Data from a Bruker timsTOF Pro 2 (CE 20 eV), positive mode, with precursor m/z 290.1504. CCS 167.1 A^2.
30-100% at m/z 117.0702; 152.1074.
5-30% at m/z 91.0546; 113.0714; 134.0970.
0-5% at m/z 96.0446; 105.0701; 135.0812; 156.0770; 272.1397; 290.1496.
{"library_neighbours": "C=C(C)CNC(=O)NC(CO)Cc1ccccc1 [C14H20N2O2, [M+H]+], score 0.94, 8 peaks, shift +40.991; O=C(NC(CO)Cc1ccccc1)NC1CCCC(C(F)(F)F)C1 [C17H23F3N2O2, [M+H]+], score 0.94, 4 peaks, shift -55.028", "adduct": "[M+H]+", "formula": "C15H19N3O3", "rdbe": "8", "smiles": "Cc1cc(CNC(=O)NC(CO)Cc2ccccc2)on1"}
